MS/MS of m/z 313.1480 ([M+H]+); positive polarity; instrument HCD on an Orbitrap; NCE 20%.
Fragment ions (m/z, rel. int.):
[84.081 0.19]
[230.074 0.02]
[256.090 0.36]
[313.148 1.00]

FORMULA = C17H20N4S
FRAGMENTS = 256.090 C14H14N3S+; 84.081 C5H10N+
RDBE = 10
CLASS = Benzodiazepines
NAME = olanzapine
SMILES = Cc1cc2c(s1)Nc1ccccc1N=C2N1CCN(C)CC1
